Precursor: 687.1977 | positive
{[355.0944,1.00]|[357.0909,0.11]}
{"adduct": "[2M+Na]+", "formula": "C16H17ClN4O2", "instrument": "Bruker timsTOF Pro 2", "collision_energy": "40 eV", "ccs": "257.9"}
